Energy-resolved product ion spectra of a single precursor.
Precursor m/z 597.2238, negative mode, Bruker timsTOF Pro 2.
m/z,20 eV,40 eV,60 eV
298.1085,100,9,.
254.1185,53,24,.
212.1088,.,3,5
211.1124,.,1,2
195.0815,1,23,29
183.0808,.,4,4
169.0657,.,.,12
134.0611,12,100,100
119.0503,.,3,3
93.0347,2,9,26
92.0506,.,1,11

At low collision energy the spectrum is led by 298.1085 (C17H16NO4-); at high energy, 134.0611 (C8H8NO-) takes over.
{"adduct": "[2M-H]-", "fragments": "298.1085 C17H16NO4-; 254.1185 C16H16NO2-; 195.0815 C14H11O-; 169.0657 C12H9O-; 134.0611 C8H8NO-; 93.0347 C6H5O-", "formula": "C17H17NO4", "name": "2-{[1-(2-phenoxyphenyl)ethyl]carbamoyl}acetic acid", "smiles": "C(C)(NC(=O)CC(=O)O)c1ccccc1Oc1ccccc1"}
